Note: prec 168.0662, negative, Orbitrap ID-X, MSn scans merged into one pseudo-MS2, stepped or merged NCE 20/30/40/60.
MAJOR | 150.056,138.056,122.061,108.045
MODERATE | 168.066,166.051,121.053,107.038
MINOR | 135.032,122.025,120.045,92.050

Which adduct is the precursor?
[M-H]-
Provide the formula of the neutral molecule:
C8H11NO3
Which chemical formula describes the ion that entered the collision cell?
C8H10NO3-
Assign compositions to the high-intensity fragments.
150.056 C8H8NO2-, 122.061 C7H8NO-, 108.045 C6H6NO-
Which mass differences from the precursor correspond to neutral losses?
H2O (water) to 150.056
What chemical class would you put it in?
Pyridoxines
From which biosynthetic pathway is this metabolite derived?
Alkaloids / Nicotinic acid alkaloids / Pyridine alkaloids
Which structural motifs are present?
alcohol; pyridine
Structure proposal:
Cc1ncc(CO)c(CO)c1O
Which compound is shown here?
pyridoxine
Isolated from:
Homo sapiens, Escherichia coli
